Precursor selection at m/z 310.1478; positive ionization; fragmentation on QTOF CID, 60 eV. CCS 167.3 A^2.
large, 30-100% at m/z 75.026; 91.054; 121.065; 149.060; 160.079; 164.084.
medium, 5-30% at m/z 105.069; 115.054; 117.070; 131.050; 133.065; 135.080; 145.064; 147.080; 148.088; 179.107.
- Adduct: [M+H]+
- Monoisotopic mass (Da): 309.1399
- State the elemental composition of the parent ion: C16H24NO3S+
- Which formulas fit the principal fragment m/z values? 164.084 C10H12O2+, 149.060 C9H9O2+, 75.026 C3H7S+
- Give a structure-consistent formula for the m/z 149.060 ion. C9H9O2+
- What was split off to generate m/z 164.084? C6H12NOS
- Diagnostic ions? 121.065 = methoxybenzyl, 91.054 = benzyl/tropylium
- From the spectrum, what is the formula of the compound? C16H23NO3S
- How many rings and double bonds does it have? 6
- What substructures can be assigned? amide; methoxy; thioether; benzene ring
- Molecule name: 1-(7,8-dimethoxy-2,3,4,5-tetrahydro-1H-3-benzazepin-3-yl)-2-(methylsulfanyl)propan-1-one
- Any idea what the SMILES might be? COc1cc2c(cc1OC)CCN(C(=O)C(C)SC)CC2
